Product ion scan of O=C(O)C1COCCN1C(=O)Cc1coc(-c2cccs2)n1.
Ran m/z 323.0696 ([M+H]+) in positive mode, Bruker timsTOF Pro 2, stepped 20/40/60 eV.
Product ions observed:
large [>30%]: [86.061,109.011,164.017,277.065,323.070]
medium [5-30%]: [110.991,132.066,136.022,192.012,210.023,305.060]
